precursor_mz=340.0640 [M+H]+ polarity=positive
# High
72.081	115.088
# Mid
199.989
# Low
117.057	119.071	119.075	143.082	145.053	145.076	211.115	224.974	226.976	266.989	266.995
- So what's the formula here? C14H18BrN3O2
- What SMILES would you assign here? O=C(C(CCC)NC(N)=O)N1CCc2c(Br)cccc21
- Instrument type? Bruker timsTOF Pro 2
- CE: 40 eV
- CCS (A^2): 170.2
